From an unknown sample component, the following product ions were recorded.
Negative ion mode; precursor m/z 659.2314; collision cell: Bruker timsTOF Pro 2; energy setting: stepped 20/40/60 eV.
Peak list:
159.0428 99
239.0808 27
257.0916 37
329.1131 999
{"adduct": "[2M-H]-", "formula": "C15H17F3N2O3", "smiles": "O=C(O)CCN1CCN(Cc2ccc(C(F)(F)F)cc2)C(=O)C1"}
